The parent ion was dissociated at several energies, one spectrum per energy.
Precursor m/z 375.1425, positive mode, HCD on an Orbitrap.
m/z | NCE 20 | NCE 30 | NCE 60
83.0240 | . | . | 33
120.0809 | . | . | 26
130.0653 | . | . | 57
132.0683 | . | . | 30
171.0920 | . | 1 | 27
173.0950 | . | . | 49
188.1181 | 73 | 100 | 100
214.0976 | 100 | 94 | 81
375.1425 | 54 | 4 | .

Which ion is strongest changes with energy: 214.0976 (C12H12N3O+) at the low end, 188.1181 (C11H14N3+) at the high end.
What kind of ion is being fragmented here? [M+H]+
Formula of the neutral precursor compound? C19H17F3N4O
Best-matching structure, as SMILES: Cc1nn(C)c(NC(=O)NCc2cc(F)c(F)c(F)c2)c1-c1ccccc1
